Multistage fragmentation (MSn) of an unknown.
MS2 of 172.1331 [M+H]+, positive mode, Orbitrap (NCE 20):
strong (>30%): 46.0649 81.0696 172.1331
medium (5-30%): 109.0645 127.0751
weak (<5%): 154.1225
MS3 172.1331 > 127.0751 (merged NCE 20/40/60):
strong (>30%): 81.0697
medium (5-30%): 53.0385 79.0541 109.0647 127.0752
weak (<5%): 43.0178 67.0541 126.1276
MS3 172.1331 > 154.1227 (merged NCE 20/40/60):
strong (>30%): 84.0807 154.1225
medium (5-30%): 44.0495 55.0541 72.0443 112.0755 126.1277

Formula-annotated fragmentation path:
C9H18NO2+ -(C2H7N)-> C7H11O2+
C9H18NO2+ -(H2O)-> C9H16NO+
Determine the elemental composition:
C9H17NO2
Suggested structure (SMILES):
CN(C)C1CCCC(C(=O)O)C1
